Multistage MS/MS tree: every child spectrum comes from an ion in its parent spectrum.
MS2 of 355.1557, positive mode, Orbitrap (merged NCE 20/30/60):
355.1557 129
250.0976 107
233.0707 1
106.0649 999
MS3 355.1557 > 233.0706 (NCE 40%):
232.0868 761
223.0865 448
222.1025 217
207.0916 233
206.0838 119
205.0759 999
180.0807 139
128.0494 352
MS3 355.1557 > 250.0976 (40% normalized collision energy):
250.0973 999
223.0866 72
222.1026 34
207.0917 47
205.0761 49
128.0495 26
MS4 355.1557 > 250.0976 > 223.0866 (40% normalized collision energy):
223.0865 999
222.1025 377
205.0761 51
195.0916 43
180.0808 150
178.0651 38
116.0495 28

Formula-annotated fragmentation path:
C22H19N4O+ -(C7H10N2)-> C15H9N2O+
C22H19N4O+ -(C7H7N)-> C15H12N3O+ -(CHN)-> C14H11N2O+
Give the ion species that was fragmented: [M+H]+
Chemical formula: C22H18N4O
Candidate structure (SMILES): O=C(NCCc1ccncc1)c1cc(-c2ccccn2)nc2ccccc12
